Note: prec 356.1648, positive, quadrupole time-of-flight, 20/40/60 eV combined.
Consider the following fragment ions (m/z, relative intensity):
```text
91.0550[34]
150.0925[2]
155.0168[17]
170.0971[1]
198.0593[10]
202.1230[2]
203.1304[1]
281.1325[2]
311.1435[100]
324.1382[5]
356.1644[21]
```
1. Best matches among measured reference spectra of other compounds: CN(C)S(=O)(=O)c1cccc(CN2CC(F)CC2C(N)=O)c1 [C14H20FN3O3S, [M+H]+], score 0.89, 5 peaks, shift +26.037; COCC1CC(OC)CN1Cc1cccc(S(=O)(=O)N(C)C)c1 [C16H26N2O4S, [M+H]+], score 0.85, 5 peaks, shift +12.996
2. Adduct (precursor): [M+H]+
3. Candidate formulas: C15H23FN5O2P (+0.5 ppm), C11H20F3N7O3 (-1.3 ppm), C16H25N3O4S (+2.7 ppm), C13H29N3O4S2 (-6.8 ppm); 58 CHNOPSFCl formulas within 10 ppm
4. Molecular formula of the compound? C16H25N3O4S
5. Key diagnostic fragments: 91.0550 = benzyl/tropylium
6. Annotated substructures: amide; methoxy; tertiary amine; sulfonamide; benzene ring; pyrrolidine
7. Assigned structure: COCC1(C(N)=O)CCCN1Cc1cccc(S(=O)(=O)N(C)C)c1
